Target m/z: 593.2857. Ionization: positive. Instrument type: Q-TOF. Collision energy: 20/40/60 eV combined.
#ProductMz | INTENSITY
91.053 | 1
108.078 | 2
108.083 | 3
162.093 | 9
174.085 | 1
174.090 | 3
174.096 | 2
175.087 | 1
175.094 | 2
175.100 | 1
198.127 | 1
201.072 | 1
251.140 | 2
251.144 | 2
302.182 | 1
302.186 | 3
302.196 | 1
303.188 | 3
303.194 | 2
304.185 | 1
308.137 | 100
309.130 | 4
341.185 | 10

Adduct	[2M+Na]+
Formula	C16H19N3O2
Groups	amide, benzene ring, imidazole
Smiles	C=C(C)CCNC(=O)c1ccc2[nH]c(=O)n(C3CC3)c2c1
Name	3-cyclopropyl-N-(3-methylbut-3-en-1-yl)-2-oxo-2,3-dihydro-1H-1,3-benzodiazole-5-carboxamide
